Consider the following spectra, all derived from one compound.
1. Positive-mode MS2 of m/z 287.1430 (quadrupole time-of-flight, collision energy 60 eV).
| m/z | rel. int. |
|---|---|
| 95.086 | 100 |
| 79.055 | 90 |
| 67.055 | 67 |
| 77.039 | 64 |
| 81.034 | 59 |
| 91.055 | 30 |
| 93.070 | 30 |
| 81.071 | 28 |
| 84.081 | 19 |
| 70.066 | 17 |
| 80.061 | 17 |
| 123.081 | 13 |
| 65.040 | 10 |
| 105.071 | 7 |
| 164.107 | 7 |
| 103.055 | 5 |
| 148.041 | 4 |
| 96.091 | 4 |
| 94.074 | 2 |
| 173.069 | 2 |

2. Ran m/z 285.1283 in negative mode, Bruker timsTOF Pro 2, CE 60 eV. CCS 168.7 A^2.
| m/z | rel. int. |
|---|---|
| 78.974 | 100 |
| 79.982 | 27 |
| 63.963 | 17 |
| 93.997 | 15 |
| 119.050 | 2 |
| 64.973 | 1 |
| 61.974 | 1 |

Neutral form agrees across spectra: 286.1357 from 287.1430 as [M+H]+, 286.1356 from 285.1283 as [M-H]-.
Elemental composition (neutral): C13H22N2O3S. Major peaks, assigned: from the [M-H]- precursor, 93.997 CH4NO2S-; 79.982 H2NO2S-; 78.974 HNO2S-; 63.963 O2S-. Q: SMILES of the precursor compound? NS(=O)(=O)CC1CCCN1C(=O)C1C2CCCCC21.
